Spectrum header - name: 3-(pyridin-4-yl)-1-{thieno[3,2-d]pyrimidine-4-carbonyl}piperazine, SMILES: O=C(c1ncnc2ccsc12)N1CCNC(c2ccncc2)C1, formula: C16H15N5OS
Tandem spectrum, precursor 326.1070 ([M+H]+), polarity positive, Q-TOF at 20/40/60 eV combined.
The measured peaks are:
80.050 19
94.066 4
106.066 9
120.081 7
121.077 11
135.002 75
137.018 5
147.092 27
162.013 27
190.098 3
206.039 100
326.108 59
Collision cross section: 177.7
